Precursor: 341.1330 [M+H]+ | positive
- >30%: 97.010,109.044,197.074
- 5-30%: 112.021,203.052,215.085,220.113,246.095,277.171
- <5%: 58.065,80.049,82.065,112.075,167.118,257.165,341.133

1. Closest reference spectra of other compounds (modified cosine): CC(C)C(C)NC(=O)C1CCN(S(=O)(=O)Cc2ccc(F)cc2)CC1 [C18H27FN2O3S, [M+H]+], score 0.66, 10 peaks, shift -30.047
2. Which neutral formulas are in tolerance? C16H21FN2O3S (+0.1 ppm), C10H21ClN6O5 (-1.4 ppm), C17H14F2N6 (+2.7 ppm), C18H22ClFO3 (+4.6 ppm); 32 CHNOPSFCl formulas within 5 ppm
3. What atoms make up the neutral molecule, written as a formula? C16H21FN2O3S
4. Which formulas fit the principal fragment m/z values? 215.085 C9H15N2O2S+, 197.074 C9H13N2OS+, 109.044 C7H6F+
5. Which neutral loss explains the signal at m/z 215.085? C7H7FO
6. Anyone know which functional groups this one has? amide, sulfonamide, benzene ring, piperidine, aryl fluoride
7. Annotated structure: O=C(NC1CC1)C1CCN(S(=O)(=O)Cc2ccc(F)cc2)CC1
8. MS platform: Orbitrap ID-X
9. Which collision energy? merged NCE 15/20/60
